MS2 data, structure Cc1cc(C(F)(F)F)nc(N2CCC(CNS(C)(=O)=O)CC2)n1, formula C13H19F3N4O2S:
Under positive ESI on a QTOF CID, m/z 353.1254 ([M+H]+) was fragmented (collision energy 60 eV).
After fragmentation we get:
116.031 | 13.0
128.031 | 10.3 C6H4F2N+
141.026 | 6.5 C6H3F2N2+
143.042 | 40.5 C6H5F2N2+
148.037 | 7.8
158.052 | 10.8 C6H6F2N3+
159.060 | 7.0
161.033 | 33.1 C6H4F3N2+
163.047 | 13.7 C6H6F3N2+
170.053 | 32.6 C7H6F2N3+
177.060 | 8.2
178.059 | 9.4 C6H7F3N3+
183.061 | 11.0
184.068 | 15.2 C8H8F2N3+
190.059 | 100.0 C7H7F3N3+
202.060 | 23.7 C8H7F3N3+
204.075 | 82.8 C8H9F3N3+
216.075 | 15.8 C9H9F3N3+
228.074 | 8.2 C10H9F3N3+
230.090 | 22.6 C10H11F3N3+
CCS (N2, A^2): 169.8
